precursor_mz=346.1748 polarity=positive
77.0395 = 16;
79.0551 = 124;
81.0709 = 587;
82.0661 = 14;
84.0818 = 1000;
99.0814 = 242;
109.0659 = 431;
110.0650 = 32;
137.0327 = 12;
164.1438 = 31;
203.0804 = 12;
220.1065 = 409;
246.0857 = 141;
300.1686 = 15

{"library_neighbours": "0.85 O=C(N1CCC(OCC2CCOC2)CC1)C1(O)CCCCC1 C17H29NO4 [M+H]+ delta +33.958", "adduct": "[M+H]+", "neutral_mass": "345.1664", "formula": "C16H22F3N3O2", "smiles": "O=C(N1CCCC(n2ccc(C(F)(F)F)n2)C1)C1(O)CCCCC1", "instrument": "Bruker timsTOF Pro 2", "collision_energy": "40 eV"}
